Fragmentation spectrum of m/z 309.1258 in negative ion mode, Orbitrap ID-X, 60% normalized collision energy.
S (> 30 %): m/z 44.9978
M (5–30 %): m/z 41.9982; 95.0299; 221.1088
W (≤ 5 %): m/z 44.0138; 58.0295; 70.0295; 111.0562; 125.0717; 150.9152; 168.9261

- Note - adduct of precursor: [M+HCOO]-
- Which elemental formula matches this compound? C14H17FN2O2
- Label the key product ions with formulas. 95.0299 C6H4F-, 41.9982 CNO-
- Resolved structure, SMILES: C1CN(C(C)=O)CCC1NC(=O)c1ccc(F)cc1
